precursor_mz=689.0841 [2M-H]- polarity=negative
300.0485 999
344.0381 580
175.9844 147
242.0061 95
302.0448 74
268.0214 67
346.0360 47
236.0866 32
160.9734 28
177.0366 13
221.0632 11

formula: C12H15N3O5S2
name: 5-{[1-(2-methoxyethyl)-1H-pyrazol-3-yl]sulfamoyl}-3-methylthiophene-2-carboxylic acid
smiles: COCCn1ccc(NS(=O)(=O)c2cc(C)c(C(=O)O)s2)n1
instrument: Bruker timsTOF Pro 2
collision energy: stepped 20/40/60 eV
ccs: 237.2
